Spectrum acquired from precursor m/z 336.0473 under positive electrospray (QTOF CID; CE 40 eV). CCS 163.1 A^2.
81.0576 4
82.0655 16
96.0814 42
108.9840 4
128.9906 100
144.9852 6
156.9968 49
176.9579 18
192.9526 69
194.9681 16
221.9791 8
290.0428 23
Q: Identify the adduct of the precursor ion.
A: [M+H]+
Q: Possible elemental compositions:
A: C22H9NOS (-1.4 ppm), C13H15ClFNO4S (+1.8 ppm), C8H19Cl2N5OS2 (-2.3 ppm), C22H6FNO2 (+5.3 ppm), C14H13F4NS2 (-7.6 ppm); 96 CHNOPSFCl formulas within 10 ppm
Q: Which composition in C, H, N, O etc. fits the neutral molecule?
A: C13H15ClFNO4S
Q: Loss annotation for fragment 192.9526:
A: C7H13NO2
Q: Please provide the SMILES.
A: CC1(C(=O)O)CCCN(S(=O)(=O)c2cc(F)ccc2Cl)C1
